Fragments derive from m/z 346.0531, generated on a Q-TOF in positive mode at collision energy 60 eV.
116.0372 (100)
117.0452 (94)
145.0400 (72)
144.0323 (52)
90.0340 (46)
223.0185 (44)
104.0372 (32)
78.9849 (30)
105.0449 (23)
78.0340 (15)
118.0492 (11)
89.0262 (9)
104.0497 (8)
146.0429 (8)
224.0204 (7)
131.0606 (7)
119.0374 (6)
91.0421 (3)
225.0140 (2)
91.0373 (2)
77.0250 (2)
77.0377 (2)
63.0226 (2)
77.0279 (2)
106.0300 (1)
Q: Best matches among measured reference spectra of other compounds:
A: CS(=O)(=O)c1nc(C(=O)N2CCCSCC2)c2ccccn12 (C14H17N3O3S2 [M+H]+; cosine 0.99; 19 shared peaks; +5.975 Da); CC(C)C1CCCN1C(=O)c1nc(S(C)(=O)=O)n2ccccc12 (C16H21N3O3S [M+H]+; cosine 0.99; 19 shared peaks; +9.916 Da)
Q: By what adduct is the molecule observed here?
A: [M+H]+
Q: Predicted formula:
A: C12H15N3O5S2
Q: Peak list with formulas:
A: 223.0185 C9H7N2O3S+; 145.0400 C8H5N2O+; 117.0452 C7H5N2+; 116.0372 C7H4N2+; 78.9849 CH3O2S+
Q: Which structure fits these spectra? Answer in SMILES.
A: CS(=O)(=O)CCNC(=O)c1nc(S(C)(=O)=O)n2ccccc12
